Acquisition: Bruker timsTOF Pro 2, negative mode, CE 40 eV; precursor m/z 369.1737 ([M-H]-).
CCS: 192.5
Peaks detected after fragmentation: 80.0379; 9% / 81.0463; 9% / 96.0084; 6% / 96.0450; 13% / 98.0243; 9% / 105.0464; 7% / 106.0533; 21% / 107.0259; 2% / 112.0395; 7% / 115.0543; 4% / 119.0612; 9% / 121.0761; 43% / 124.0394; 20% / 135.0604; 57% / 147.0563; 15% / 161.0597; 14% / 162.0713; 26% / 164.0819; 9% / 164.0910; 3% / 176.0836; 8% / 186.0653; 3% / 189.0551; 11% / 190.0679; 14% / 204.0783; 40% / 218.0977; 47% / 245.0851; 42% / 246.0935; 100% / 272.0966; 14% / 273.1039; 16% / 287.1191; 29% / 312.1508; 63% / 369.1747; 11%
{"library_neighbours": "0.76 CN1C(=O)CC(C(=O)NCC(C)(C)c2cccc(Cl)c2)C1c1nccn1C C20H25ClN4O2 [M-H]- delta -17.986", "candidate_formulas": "C20H23FN4O2 (+1.3 ppm), C12H22N10O4 (-4.2 ppm), C16H32Cl2N2O3 (+5.3 ppm), C19H31ClN2OS (-9.7 ppm); 65 CHNOPSFCl formulas within 10 ppm", "formula": "C20H23FN4O2", "groups": "amide; lactam; benzene ring; imidazole; aryl fluoride", "smiles": "CN1C(=O)CC(C(=O)NCC2(c3cccc(F)c3)CC2)C1c1nccn1C"}
